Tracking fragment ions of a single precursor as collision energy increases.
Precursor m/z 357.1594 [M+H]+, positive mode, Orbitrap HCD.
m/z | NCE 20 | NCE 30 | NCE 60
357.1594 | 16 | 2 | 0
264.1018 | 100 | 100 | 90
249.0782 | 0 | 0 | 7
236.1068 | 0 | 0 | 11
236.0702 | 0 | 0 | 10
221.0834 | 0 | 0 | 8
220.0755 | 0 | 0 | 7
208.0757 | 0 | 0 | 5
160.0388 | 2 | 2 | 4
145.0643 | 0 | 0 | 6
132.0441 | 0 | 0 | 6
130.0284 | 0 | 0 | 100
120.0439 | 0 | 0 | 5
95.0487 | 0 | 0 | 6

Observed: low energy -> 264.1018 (C17H14NO2+) base peak; high energy -> 130.0284 (C8H4NO+) base peak.
Q: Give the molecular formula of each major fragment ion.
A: 264.1018 C17H14NO2+, 236.1068 C16H14NO+, 236.0702 C15H10NO2+, 130.0284 C8H4NO+
Q: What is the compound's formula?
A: C23H20N2O2
Q: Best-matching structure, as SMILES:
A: CC1Cc2cc(C3Nc4ccccc4C(=O)N3c3ccccc3)ccc2O1
